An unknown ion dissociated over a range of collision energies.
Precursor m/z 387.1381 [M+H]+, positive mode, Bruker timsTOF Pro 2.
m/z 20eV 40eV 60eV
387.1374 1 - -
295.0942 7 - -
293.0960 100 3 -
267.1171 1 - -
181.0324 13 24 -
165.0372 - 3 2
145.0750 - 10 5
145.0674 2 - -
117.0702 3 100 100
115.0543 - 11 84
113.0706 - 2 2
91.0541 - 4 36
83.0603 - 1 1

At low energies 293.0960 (C14H17N2O3S+) dominates the spectrum; 117.0702 (C9H9+) does so at high energies.
Q: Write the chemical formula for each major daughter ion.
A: 293.0960 C14H17N2O3S+; 181.0324 C9H9O2S+; 145.0750 C9H9N2+; 117.0702 C9H9+; 115.0543 C9H7+; 91.0541 C7H7+
Q: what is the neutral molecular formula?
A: C20H22N2O4S
Q: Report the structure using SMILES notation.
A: O=C(Oc1ccccc1)N1CCN(S(=O)(=O)c2ccc3c(c2)CCC3)CC1
